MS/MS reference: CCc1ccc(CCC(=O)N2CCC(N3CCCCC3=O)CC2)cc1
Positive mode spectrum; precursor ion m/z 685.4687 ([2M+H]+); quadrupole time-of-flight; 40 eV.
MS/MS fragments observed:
343.2395  100 "C21H31N2O2+" | 183.1495  12 "C10H19N2O+"
